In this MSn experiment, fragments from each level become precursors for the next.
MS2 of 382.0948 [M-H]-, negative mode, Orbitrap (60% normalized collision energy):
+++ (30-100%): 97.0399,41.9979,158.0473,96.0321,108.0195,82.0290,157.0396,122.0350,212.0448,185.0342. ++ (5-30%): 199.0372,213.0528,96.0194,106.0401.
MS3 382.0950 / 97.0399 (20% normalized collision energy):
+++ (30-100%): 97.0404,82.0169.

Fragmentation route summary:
C20H17ClN3O3-, minus C16H12ClNO2 gives C4H5N2O-
FORMULA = C20H18ClN3O3
SMILES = c1(Cl)ccccc1C(=O)NC(Cc1ccccc1)C(=O)Nc1cc(C)on1
